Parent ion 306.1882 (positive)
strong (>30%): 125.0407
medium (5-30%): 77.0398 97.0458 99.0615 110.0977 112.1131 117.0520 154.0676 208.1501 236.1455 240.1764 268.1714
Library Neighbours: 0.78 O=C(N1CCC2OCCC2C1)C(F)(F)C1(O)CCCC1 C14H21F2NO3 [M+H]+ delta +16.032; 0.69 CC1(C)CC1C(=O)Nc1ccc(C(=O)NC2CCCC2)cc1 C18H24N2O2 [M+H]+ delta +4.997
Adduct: [M+H]+
Neutral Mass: 305.1803
Formula: C15H25F2NO3
Groups: amide; alcohol; methoxy
Name: 2,2-difluoro-2-(1-hydroxycyclopentyl)-1-[3-(methoxymethyl)azepan-1-yl]ethan-1-one
Smiles: FC(F)(C(=O)N1CCCCC(COC)C1)C1(O)CCCC1
Instrument: Bruker timsTOF Pro 2
Collision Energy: 40 eV
Ccs: 164.7
